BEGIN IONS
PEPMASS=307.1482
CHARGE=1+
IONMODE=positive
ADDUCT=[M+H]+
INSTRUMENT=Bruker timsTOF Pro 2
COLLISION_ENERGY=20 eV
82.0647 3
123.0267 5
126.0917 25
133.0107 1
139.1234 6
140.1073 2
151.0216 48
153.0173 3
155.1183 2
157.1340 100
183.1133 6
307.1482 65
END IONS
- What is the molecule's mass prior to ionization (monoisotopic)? 306.1402
- formula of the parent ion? C16H23N2O2S+
- Peak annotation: 157.1340 C8H17N2O+; 151.0216 C8H7OS+; 126.0917 C7H12NO+
- The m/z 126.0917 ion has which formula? C7H12NO+
- Product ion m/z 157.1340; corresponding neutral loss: C8H6OS
- Molecular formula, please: C16H22N2O2S
- rdbe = 7
- What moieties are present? amide, piperidine, thiophene
- SMILES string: CNC(=O)CC1CCN(C(=O)C2CC2c2ccsc2)CC1
- Which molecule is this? rac-N-methyl-2-{1-[(1R,2R)-2-(thiophen-3-yl)cyclopropanecarbonyl]piperidin-4-yl}acetamide
